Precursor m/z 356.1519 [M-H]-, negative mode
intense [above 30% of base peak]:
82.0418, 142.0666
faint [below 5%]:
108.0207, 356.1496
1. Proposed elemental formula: C21H19N5O
2. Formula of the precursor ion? C21H18N5O-
3. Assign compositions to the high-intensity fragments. 142.0666 C10H8N-, 82.0418 C3H4N3-
4. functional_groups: urea; benzene ring; pyridine; pyrazole
5. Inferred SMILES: O=C(Nc1ccn(CCc2ccncc2)n1)Nc1cccc2ccccc12
6. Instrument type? Bruker timsTOF Pro 2
7. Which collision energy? 20/40/60 eV combined
8. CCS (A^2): 198.1
